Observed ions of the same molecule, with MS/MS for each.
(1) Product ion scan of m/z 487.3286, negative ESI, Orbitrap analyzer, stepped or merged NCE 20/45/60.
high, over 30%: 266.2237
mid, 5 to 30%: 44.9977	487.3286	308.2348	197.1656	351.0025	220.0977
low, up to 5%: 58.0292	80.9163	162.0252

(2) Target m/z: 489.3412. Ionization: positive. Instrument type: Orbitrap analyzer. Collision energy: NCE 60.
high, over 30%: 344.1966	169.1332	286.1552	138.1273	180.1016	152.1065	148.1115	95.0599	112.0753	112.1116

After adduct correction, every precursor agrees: 488.3359 from 487.3286 as [M-H]-; 488.3339 from 489.3412 as [M+H]+.
Which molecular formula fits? C27H44N4O4
What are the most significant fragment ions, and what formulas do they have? from the [M-H]- precursor, 308.2348 C17H30N3O2-, 266.2237 C15H28N3O-, 220.0977 C12H14NO3-, 197.1656 C11H21N2O-, 44.9977 CHO2-
Annotated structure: CCOC(=O)c1[nH]c(C)c(CCC(=O)N2CCCC(C(=O)NCCCN3CCCCCC3)C2)c1C
